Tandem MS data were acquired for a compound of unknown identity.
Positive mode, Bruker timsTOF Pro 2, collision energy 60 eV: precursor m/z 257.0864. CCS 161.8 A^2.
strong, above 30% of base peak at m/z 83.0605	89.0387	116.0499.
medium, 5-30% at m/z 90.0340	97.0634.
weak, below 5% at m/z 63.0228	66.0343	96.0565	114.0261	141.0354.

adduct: [M+H]+
formula: C13H12N4S
smiles: Cc1cc(N)nc(SCc2cccc(C#N)c2)n1
